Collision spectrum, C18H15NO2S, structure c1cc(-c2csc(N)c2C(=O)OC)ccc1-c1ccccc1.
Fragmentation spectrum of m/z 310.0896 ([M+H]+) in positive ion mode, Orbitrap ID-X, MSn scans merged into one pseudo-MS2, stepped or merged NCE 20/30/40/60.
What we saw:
+++ [> 30 %]: 310.089 [C18H16NO2S+] 278.064 [C17H12NOS+] 250.069 [C16H12NS+] | ++ [5–30 %]: 296.074 [C17H14NO2S+] 223.058 217.089 216.081 189.070
